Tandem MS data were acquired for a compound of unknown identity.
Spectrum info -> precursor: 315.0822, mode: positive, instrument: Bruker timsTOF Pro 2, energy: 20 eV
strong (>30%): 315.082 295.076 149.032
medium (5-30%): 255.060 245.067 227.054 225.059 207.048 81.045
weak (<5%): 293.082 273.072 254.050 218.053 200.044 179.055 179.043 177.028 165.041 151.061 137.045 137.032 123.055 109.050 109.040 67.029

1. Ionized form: [M+H]+
2. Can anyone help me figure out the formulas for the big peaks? 295.076 C11H9F2N6O2+; 273.072 C9H8F3N6O+; 255.060 C9H6F3N6+; 165.041 C6H5N4O2+; 149.032 C5H4F3N2+; 137.045 C5H5N4O+; 81.045 C4H5N2+
3. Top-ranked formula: C11H9F3N6O2
4. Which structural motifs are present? pyrazole, trifluoromethyl
5. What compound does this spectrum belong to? 5-methyl-3-[(5-{[3-(trifluoromethyl)-1H-pyrazol-1-yl]methyl}-1,2,4-oxadiazol-3-yl)methyl]-1,2,4-oxadiazole
6. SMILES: c1(C)nc(Cc2noc(Cn3ccc(C(F)(F)F)n3)n2)no1
